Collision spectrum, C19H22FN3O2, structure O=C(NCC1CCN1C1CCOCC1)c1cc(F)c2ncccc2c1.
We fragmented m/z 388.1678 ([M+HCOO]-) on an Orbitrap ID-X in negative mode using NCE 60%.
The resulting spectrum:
44.998 100
146.041 51 C9H5FN-
144.045 33
92.050 8 C6H6N-
175.051 4
164.051 4
41.998 3 CNO-
190.031 3
118.029 2
116.050 2
